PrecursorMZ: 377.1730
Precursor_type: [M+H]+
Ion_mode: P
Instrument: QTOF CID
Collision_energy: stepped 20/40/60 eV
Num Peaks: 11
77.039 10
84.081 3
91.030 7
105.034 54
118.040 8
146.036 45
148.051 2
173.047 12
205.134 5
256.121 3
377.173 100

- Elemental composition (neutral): C20H20N6O2
- Write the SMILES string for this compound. O=C(NC1CCN(C(=O)c2ccc(-n3cncn3)nc2)CC1)c1ccccc1
